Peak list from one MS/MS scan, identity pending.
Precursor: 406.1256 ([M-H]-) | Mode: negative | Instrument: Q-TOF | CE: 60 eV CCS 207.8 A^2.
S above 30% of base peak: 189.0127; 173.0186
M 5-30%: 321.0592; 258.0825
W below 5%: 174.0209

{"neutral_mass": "407.1337", "precursor_ion": "C19H24N3O3S2-", "fragments": "258.0825 C14H14N2OS-; 173.0186 C9H5N2S-", "formula": "C19H25N3O3S2", "rdbe": "9", "groups": "aniline nitrogen; sulfonamide; benzene ring; piperidine; thiazole", "smiles": "O=S(=O)(c1ccc(-c2csc(NCC3CCCO3)n2)cc1)N1CCCCC1"}
